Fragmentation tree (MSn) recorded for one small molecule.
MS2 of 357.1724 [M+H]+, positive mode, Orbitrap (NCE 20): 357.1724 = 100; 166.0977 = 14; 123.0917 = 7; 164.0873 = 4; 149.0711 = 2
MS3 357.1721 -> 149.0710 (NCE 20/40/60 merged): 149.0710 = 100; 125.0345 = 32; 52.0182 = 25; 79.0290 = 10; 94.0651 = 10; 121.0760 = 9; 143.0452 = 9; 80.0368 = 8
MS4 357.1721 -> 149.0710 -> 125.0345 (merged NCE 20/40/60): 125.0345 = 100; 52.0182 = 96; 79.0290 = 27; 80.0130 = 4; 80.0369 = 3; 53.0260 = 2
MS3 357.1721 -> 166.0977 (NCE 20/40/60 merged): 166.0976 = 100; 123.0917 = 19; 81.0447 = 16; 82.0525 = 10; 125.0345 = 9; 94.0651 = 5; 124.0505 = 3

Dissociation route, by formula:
C19H22FN4O2+ -(C11H13FN2O)-> C8H9N2O+
C19H22FN4O2+ -(C11H10FNO)-> C8H12N3O+
1. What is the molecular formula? C19H21FN4O2
2. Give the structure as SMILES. O=C(NC1CCCN(c2ccccc2F)C1=O)c1cnc2n1CCCC2
